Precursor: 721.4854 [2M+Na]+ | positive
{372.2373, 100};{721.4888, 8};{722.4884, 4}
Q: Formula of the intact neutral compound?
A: C18H31N5O2
Q: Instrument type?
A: Bruker timsTOF Pro 2
Q: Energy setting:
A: 20 eV
Q: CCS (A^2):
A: 270.8
